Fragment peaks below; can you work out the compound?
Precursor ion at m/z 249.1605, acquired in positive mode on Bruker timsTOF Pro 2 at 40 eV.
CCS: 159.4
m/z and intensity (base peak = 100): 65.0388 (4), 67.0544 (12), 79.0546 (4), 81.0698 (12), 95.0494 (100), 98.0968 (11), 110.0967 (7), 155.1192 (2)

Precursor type [M+H]+; M(neutral) = 249.1605 - 1.0073 = 248.1532 Da.
Of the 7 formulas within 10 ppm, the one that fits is C14H20N2O2 (+3.0 ppm, RDBE 6).
Product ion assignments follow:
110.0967 C7H12N+, loss of C7H9NO2
98.0968 C6H12N+, loss of C8H9NO2
95.0494 C6H7O+, loss of C8H14N2O
81.0698 C6H9+, loss of C8H12N2O2
79.0546 C6H7+, loss of C8H14N2O2
67.0544 C5H7+, loss of C9H14N2O2
65.0388 C5H5+, loss of C9H16N2O2
Structure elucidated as O=C1CN(C(=O)C2=CCCC2)C2CCCCC2N1; its formula is C14H20N2O2.
